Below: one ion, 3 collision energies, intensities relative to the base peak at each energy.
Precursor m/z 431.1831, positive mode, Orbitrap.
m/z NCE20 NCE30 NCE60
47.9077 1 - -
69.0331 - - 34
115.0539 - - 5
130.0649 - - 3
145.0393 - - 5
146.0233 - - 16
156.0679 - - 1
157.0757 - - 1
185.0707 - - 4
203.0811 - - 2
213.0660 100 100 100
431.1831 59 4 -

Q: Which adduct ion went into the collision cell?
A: [M+H]+
Q: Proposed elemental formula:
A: C23H22N6O3
Q: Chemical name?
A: 1-[4-(5-CYCLOPROPYL-1,2,4-OXADIAZOL-3-YL)BENZOYL]-4-{[1,3]OXAZOLO[4,5-B]PYRIDIN-2-YL}-1,4-DIAZEPANE
Q: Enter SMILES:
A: C(=O)(c1ccc(-c2noc(C3CC3)n2)cc1)N1CCCN(c2nc3ncccc3o2)CC1
